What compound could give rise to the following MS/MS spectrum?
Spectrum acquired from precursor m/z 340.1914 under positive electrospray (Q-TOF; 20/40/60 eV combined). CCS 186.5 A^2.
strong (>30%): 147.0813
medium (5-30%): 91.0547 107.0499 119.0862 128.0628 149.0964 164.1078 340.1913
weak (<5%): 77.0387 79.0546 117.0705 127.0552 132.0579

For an [M+H]+ ion, the uncharged species has mass 340.1914 - 1.0073 = 339.1841 Da.
Of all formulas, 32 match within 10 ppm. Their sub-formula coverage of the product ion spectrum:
C14H25N7OS 0.0 ppm, 100%
C21H25NO3 +2.0 ppm, 100%
C15H26N5O2P +5.0 ppm, 100%
C17H21N7O +9.9 ppm, 100%
No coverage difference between C21H25NO3 and C17H21N7O was observed; formula = C21H25NO3 (+2.0 ppm, RDBE 10).
Top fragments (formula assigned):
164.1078 C10H14NO+, loss of C11H12O2
149.0964 C10H13O+, loss of C11H13NO2
147.0813 C10H11O+, loss of C11H15NO2
107.0499 C7H7O+, loss of C14H19NO2; hydroxybenzyl
91.0547 C7H7+, loss of C14H19NO3; benzyl/tropylium
Fragments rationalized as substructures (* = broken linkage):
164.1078 *NCCc1ccc2c(c1)CCO2
149.0964 *Cc1cccc(OCCC)c1
147.0813 *CCc1ccc2c(c1)CCO2
91.0547 *Cc1cccc(*)c1
Formula C21H25NO3 - structure CCCOc1cccc(CC(=O)NCCc2ccc3c(c2)CCO3)c1.
